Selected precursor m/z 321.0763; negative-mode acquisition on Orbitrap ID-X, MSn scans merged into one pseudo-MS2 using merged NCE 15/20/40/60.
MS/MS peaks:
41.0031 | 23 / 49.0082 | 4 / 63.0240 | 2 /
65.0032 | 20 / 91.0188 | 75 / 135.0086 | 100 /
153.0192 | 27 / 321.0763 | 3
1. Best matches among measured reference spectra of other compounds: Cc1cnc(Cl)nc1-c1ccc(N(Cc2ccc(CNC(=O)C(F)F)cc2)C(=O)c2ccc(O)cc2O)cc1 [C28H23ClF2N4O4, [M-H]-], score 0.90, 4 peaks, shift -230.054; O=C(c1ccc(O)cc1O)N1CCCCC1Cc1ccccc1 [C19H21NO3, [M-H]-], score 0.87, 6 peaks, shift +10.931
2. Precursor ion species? [M-H]-
3. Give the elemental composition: C19H14O5
4. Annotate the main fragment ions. 153.0192 C7H5O4-, 135.0086 C7H3O3-, 91.0188 C6H3O-, 41.0031 C2HO-
5. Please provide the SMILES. c1cc2ccccc2cc1C(=O)COC(=O)c1ccc(O)cc1O
